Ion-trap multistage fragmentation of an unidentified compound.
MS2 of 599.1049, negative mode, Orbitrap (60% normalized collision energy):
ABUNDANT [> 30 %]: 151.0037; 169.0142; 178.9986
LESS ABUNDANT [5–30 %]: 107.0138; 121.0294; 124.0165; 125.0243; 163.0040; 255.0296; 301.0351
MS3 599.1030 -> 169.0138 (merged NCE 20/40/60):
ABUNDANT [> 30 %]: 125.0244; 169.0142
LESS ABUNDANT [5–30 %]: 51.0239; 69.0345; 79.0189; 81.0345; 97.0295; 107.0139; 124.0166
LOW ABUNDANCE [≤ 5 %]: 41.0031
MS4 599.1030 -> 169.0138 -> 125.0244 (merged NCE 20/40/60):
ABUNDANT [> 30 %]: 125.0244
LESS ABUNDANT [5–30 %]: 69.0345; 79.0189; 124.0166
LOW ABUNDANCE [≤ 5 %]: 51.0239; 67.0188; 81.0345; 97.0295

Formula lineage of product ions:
C28H23O15- -(C21H18O10)-> C7H5O5- -(CO2)-> C6H5O3-
Adduct: [M-H]-
Formula: C28H24O15
Class: Phenylpropanoids and polyketides > Flavonoids > Flavonoid glycosides
Smiles: CC1OC(Oc2c(-c3ccc(O)c(O)c3)oc3cc(O)cc(O)c3c2=O)C(O)C(OC(=O)c2cc(O)c(O)c(O)c2)C1O
Name: 3''-Galloylquercitrin
